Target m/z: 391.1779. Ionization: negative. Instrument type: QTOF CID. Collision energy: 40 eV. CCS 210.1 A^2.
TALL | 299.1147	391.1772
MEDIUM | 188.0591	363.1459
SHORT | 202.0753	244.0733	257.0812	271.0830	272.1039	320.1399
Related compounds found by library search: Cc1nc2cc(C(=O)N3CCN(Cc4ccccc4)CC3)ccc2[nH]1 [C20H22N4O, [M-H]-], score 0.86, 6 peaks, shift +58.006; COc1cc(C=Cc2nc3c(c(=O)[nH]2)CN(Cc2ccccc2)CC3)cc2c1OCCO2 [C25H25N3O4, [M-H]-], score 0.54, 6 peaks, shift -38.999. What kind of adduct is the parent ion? [M-H]-. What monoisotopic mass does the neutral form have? 392.1848. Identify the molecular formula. C22H24N4O3. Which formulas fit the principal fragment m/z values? 363.1459 C20H19N4O3-; 299.1147 C15H15N4O3-; 271.0830 C13H11N4O3-; 244.0733 C12H10N3O3-; 188.0591 C10H8N2O2-. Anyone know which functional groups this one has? amide, tertiary amine, benzene ring, piperazine, pyrimidine. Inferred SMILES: CCn1c(=O)[nH]c2cc(C(=O)N3CCN(Cc4ccccc4)CC3)ccc2c1=O. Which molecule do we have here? 7-(4-benzylpiperazine-1-carbonyl)-3-ethyl-1,2,3,4-tetrahydroquinazoline-2,4-dione.
